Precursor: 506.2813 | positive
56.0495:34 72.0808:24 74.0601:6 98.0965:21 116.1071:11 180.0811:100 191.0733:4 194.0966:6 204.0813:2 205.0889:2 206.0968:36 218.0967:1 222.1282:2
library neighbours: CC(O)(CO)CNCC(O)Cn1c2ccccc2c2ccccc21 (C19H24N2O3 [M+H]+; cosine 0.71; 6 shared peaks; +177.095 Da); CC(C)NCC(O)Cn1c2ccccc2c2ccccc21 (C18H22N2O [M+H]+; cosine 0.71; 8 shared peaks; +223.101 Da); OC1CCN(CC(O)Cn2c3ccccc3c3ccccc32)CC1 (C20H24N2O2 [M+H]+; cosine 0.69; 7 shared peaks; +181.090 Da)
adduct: [M+H]+
formula: C33H35N3O2
smiles: c1ccc2c(c1)c1ccccc1n2CC(Cn1c2ccccc2c2ccccc21)OCC(O)CNC(C)C
instrument: Orbitrap ID-X
collision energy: NCE 60
